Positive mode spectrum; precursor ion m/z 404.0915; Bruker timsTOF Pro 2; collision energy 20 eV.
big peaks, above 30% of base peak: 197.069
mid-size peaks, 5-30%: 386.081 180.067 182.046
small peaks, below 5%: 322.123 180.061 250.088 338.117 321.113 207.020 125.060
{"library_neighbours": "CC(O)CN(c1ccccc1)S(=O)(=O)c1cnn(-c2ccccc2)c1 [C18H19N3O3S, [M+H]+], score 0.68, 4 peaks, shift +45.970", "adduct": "[M+H]+", "neutral_mass": "403.0838", "formula": "C18H17N3O6S", "groups": "carboxylic acid; methoxy; aniline nitrogen; sulfonamide; benzene ring; pyrazole", "smiles": "COc1cc(C(=O)O)cc(NS(=O)(=O)c2cnn(-c3ccccc3)c2)c1OC"}
